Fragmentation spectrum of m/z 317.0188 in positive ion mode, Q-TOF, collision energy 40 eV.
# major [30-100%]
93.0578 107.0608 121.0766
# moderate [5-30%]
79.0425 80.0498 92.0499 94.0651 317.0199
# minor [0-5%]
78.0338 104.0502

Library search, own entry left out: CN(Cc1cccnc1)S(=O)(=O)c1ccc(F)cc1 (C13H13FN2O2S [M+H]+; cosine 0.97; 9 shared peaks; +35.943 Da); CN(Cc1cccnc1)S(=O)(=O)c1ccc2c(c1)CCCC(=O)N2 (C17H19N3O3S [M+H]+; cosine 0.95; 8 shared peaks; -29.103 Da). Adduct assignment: [M+H]+. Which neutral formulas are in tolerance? C9H8N4O7S (+0.5 ppm), C12H13ClN2O2S2 (+2.6 ppm), C18H5FN2OS (+2.7 ppm), C7H5ClF4N6O2 (+5.3 ppm); 96 CHNOPSFCl formulas within 10 ppm. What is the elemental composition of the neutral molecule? C12H13ClN2O2S2. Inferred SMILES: Cc1cc(S(=O)(=O)N(C)Cc2cccnc2)sc1Cl.
